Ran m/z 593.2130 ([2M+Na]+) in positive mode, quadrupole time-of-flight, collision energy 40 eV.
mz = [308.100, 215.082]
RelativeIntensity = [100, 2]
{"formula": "C15H15N3O3", "precursor_ion": "C30H30N6NaO6+", "fragments": "308.100 C15H15N3NaO3+", "smiles": "Cc1ccn(CC(=O)N(C)Cc2ccco2)c(=O)c1C#N"}
